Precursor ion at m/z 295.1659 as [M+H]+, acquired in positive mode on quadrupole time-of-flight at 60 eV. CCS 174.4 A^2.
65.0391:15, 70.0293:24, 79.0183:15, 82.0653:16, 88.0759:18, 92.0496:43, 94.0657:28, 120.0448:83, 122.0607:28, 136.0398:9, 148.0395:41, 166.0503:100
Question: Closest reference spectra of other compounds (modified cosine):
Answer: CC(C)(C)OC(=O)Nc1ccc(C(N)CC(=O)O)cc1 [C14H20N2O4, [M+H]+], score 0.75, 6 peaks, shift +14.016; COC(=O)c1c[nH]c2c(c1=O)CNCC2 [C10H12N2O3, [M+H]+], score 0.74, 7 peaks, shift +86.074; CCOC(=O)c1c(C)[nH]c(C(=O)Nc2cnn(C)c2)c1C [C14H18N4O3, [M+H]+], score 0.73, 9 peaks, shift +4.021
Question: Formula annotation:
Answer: C15H22N2O4
Question: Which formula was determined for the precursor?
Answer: C15H23N2O4+
Question: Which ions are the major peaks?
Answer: 166.0503 C8H8NO3+; 120.0448 C7H6NO+; 92.0496 C6H6N+
Question: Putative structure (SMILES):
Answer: Cc1[nH]c(C(=O)N2CCOCC2)c(C)c1C(=O)OC(C)C
Question: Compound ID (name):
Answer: propan-2-yl 2,4-dimethyl-5-(morpholine-4-carbonyl)-1H-pyrrole-3-carboxylate
